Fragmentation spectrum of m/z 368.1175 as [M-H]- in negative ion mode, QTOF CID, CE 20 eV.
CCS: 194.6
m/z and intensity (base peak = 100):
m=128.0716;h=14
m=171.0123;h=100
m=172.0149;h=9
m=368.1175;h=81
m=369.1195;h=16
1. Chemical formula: C17H23NO6S
2. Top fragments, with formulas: 171.0123 C7H7O3S-, 128.0716 C6H10NO2-
3. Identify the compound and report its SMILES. CS(=O)(=O)c1ccc(OCCCC(=O)N2CCCC(C(=O)O)C2)cc1
